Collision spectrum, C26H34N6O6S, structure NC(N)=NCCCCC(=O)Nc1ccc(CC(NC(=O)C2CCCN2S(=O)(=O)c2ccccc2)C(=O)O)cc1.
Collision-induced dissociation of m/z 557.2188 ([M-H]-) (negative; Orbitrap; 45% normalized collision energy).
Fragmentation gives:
intense [above 30% of base peak]: 141.0011 [C6H5O2S-]
moderate [5-30%]: 63.9620 [O2S-], 118.0658 [C8H8N-], 162.0555 [C9H8NO2-], 182.0274 [C8H8NO2S-], 205.1338 [C12H17N2O-], 230.1289, 329.1968
